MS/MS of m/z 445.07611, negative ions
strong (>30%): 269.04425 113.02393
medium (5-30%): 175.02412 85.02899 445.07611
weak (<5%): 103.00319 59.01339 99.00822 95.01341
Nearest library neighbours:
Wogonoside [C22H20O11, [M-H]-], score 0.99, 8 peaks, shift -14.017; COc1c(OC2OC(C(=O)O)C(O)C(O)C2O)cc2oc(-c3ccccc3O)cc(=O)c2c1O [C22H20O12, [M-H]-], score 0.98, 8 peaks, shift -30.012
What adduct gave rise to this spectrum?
[M-H]-
Which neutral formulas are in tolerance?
C17H26Cl2F2N2OS2 (+0.5 ppm), C26H11F5N2 (-1.9 ppm), C14H22F3N4O3PS2 (+2.4 ppm), C21H18O11 (-3.4 ppm); 184 CHNOPSFCl formulas within 5 ppm
What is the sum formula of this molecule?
C21H18O11
What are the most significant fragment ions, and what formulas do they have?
269.04425 C15H9O5-; 175.02412 C6H7O6-; 113.02393 C5H5O3-; 103.00319 C3H3O4-; 99.00822 C4H3O3-; 85.02899 C4H5O2-; 59.01339 C2H3O2-
Key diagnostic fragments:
175.02412 = glucuronate minus water, 113.02393 = hexuronic-acid or hexose ring fragment, 59.01339 = acetate or sugar cross-ring ion
Classification:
Flavonoids / Flavonoid glycosides
Which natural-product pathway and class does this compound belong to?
Shikimates and Phenylpropanoids / Flavonoids
Groups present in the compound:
carboxylic acid, phenol, alcohol, glycoside, benzene ring
Q: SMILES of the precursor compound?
O=C(O)C1OC(Oc2cc(O)c3c(=O)cc(-c4ccc(O)cc4)oc3c2)C(O)C(O)C1O
Common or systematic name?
apigenin-7-O-glucuronide
MS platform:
Orbitrap ID-X
Collision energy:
20% (normalized)
